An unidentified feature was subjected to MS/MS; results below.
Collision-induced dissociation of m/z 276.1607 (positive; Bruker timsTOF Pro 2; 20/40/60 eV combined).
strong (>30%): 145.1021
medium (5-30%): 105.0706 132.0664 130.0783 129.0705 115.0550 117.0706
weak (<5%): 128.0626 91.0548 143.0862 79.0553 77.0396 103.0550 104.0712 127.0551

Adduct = [M+H]+
Neutral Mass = 275.1521
Precursor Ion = C16H22NO3+
Fragments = 145.1021 C11H13+; 132.0664 C5H10NO3+; 130.0783 C10H10+; 129.0705 C10H9+; 105.0706 C8H9+
Diagnostic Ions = 91.0548 = benzyl/tropylium
Formula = C16H21NO3
Rdbe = 7
Groups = amide; alcohol; benzene ring
Name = 3-hydroxy-N-[(1R)-7-methyl-1,2,3,4-tetrahydronaphthalen-1-yl]oxolane-3-carboxamide
Smiles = Cc1ccc2c(c1)C(NC(=O)C1(O)CCOC1)CCC2
